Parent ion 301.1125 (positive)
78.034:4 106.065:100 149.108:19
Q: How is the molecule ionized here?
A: [M+H]+
Q: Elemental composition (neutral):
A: C15H16N4OS
Q: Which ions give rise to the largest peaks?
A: 149.108 C9H13N2+, 106.065 C7H8N+, 78.034 C5H4N+
Q: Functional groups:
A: tertiary amine; pyridine; thiophene
Q: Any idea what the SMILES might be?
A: CC(c1ccccn1)N(C)Cc1nnc(-c2cccs2)o1
Q: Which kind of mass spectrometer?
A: Bruker timsTOF Pro 2
Q: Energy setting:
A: 40 eV
Q: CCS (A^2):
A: 169.7
